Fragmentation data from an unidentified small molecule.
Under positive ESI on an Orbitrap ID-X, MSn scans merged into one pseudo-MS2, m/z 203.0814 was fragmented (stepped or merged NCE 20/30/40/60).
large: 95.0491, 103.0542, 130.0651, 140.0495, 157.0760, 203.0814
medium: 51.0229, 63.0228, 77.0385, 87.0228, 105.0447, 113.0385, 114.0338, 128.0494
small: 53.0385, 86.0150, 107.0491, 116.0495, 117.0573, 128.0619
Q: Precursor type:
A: [M+H]+
Q: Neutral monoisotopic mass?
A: 202.0742
Q: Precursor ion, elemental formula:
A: C11H11N2O2+
Q: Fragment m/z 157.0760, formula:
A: C10H9N2+
Q: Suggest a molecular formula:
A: C11H10N2O2
Q: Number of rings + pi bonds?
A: 8
Q: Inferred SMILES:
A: O=C(O)Cn1ccc(-c2ccccc2)n1
Q: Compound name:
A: (3-phenyl-1H-pyrazol-1-yl)acetic acid
